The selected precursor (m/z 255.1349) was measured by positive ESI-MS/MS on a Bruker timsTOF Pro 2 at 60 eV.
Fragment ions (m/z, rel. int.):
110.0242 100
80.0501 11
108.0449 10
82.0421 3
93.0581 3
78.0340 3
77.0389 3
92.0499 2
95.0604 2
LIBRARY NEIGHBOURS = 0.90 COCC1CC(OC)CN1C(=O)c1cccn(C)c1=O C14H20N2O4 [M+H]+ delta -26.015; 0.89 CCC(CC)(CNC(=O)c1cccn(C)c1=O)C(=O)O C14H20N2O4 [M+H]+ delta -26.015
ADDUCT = [M+H]+
NEUTRAL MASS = 254.1267
CANDIDATE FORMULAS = C12H18N2O4 (+3.8 ppm), C10H20F2N2OS (+4.7 ppm), C7H19ClN6O2 (+7.2 ppm), C9H22N2O4S (-9.5 ppm); 15 CHNOPSFCl formulas within 10 ppm
FORMULA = C12H18N2O4
FRAGMENTS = 110.0242 C5H4NO2+; 108.0449 C6H6NO+; 80.0501 C5H6N+
SMILES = COCC1CC(OC)CN1C(=O)c1cc(C)on1
